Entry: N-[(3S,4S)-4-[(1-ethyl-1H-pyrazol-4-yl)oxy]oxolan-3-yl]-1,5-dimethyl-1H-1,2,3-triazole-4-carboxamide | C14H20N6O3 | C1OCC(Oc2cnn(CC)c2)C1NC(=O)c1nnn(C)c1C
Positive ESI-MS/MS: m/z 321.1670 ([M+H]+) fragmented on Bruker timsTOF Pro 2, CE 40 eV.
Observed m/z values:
| m/z | rel. int. | ion |
|---|---|---|
| 95.061 | 10 | C5H7N2+ |
| 96.045 | 46 | C5H6NO+ |
| 97.040 | 20 | C4H5N2O+ |
| 98.061 | 14 | C5H8NO+ |
| 108.081 | 12 |  |
| 109.078 | 13 | C6H9N2+ |
| 111.056 | 11 | C5H7N2O+ |
| 113.072 | 21 | C5H9N2O+ |
| 123.056 | 9 | C6H7N2O+ |
| 123.092 | 29 | C7H11N2+ |
| 124.052 | 68 | C5H6N3O+ |
| 125.072 | 51 | C6H9N2O+ |
| 135.056 | 10 | C7H7N2O+ |
| 137.072 | 11 | C7H9N2O+ |
| 139.087 | 11 | C7H11N2O+ |
| 151.088 | 29 | C8H11N2O+ |
| 153.103 | 11 | C8H13N2O+ |
| 165.103 | 16 | C9H13N2O+ |
| 181.098 | 39 | C9H13N2O2+ |
| 193.110 | 100 | C9H13N4O+ |
